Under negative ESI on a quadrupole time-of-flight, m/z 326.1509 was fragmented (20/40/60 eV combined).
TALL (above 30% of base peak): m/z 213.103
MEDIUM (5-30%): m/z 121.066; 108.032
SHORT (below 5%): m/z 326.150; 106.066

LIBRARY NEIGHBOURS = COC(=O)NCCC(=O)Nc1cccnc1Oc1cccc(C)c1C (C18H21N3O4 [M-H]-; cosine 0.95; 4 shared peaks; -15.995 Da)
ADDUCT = [M-H]-
FORMULA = C18H21N3O3
FRAGMENTS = 213.103 C13H13N2O-, 121.066 C8H9O-, 108.032 C5H4N2O-
SMILES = CC(=O)NCCC(=O)Nc1cccnc1Oc1cccc(C)c1C
NAME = N-[2-(2,3-dimethylphenoxy)pyridin-3-yl]-3-acetamidopropanamide
